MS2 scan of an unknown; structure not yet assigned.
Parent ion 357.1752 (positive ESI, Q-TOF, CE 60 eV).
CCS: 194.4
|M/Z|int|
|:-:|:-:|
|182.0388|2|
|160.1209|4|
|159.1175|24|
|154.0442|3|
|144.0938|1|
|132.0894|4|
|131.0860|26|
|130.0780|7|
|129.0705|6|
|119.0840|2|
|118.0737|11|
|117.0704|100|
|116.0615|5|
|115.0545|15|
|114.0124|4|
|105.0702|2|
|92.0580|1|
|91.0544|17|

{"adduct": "[M+H]+", "formula": "C19H24N4OS", "smiles": "C(=O)(CSc1nncn1C1CC1)NC(C)c1ccc2c(c1)CCCC2"}
